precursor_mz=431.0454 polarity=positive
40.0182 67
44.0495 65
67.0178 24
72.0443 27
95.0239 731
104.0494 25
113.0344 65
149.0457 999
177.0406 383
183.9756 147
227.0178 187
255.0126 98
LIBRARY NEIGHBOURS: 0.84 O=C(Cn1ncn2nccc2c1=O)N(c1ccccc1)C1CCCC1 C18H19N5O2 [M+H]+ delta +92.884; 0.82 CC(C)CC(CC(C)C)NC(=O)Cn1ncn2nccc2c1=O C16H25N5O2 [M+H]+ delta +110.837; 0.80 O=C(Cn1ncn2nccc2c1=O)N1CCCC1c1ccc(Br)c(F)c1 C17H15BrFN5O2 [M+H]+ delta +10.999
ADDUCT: [M+H]+
FORMULA: C17H15BrN6O3
FRAGMENTS: 255.0126 C10H12BrN2O+; 227.0178 C9H12BrN2+; 183.9756 C7H7BrN+; 177.0406 C7H5N4O2+; 149.0457 C6H5N4O+; 95.0239 C4H3N2O+; 44.0495 C2H6N+; 40.0182 C2H2N+
GROUPS: amide; lactam; benzene ring; piperazine; pyrazole; aryl bromide
SMILES: O=C1NCCN(C(=O)Cn2ncn3nccc3c2=O)C1c1ccccc1Br
INSTRUMENT: Orbitrap ID-X, MSn scans merged into one pseudo-MS2
COLLISION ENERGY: NCE 15/20/40/60 merged
